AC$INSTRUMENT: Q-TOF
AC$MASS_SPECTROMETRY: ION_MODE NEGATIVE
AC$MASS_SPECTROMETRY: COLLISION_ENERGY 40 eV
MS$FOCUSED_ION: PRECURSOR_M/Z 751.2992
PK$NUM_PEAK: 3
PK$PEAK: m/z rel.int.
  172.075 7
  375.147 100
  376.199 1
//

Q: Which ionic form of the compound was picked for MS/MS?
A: [2M-H]-
Q: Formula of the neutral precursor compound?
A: C21H20N4O3
Q: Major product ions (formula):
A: 375.147 C21H19N4O3-; 172.075 C11H10NO-
Q: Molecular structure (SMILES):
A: Cn1cc(-n2cc(C(=O)N3Cc4ccc(O)cc4C4(CC4)C3)ccc2=O)cn1
